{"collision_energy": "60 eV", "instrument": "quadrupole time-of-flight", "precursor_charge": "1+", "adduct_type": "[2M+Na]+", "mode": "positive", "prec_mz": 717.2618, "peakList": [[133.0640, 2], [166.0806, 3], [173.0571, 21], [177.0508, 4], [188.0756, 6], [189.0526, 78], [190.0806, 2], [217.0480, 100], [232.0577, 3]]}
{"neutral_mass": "347.1369", "formula": "C18H21NO6", "fragments": "217.0480 C10H10NaO4+, 189.0526 C9H10NaO3+, 173.0571 C9H10NaO2+", "smiles": "CCc1cc(C)c(C(=O)NC(C(=O)O)c2ccc(OC)cc2OC)o1"}
